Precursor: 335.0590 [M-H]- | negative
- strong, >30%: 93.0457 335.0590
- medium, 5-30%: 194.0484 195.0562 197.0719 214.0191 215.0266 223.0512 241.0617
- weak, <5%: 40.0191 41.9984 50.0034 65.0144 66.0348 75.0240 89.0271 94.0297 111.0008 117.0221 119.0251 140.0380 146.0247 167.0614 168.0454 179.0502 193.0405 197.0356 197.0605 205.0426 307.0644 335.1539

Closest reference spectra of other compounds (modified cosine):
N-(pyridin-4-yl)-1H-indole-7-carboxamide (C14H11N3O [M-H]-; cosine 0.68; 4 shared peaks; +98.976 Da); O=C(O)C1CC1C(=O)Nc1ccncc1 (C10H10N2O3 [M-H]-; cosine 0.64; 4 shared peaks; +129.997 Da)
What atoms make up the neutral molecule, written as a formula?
C19H13ClN2O2
Annotate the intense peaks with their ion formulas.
223.0512 C13H7N2O2-; 215.0266 C13H8ClO-; 93.0457 C5H5N2-
Name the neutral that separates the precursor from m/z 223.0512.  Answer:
C6H5Cl
Telltale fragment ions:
41.9984 = cyanate
Identify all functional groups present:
amide, ketone, benzene ring, pyridine, aryl chloride
Output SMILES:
O=C(Nc1ccncc1)c1ccccc1C(=O)c1ccc(Cl)cc1
Which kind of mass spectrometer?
Orbitrap ID-X, MSn scans merged into one pseudo-MS2
Which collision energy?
NCE 20/40/45/60 merged
